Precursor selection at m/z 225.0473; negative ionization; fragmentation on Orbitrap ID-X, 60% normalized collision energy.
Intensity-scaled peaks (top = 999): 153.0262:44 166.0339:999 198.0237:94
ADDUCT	[M-H]-
NEUTRAL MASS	226.0554
FORMULA	C10H8F2N2O2
PRECURSOR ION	C10H7F2N2O2-
RDBE	7
SMILES	Cc1nc2cc(F)c(F)cc2n1CC(=O)O
NAME	2-(5,6-difluoro-2-methyl-1H-1,3-benzodiazol-1-yl)acetic acid
